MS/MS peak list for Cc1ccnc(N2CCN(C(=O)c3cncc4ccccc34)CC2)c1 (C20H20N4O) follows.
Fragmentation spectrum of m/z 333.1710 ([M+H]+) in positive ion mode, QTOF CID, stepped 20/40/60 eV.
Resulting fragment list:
{mass: 128.050 | rel: 100 | id: C9H6N+; mass: 333.172 | rel: 93 | id: C20H21N4O+; mass: 156.045 | rel: 65 | id: C10H6NO+; mass: 101.039 | rel: 6; mass: 176.119 | rel: 3 | id: C10H14N3+}
CCS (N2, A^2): 179.1
